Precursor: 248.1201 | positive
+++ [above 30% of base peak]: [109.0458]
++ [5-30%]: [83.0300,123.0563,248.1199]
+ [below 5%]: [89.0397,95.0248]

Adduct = [M+H]+
Formula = C13H14FN3O
Precursor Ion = C13H15FN3O+
Fragments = 123.0563 C6H7N2O+, 109.0458 C7H6F+, 95.0248 C4H3N2O+
Smiles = C(C)n1cc(C(=O)NCc2ccc(F)cc2)cn1
Instrument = Bruker timsTOF Pro 2
Collision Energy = 20/40/60 eV combined
Ccs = 158.2
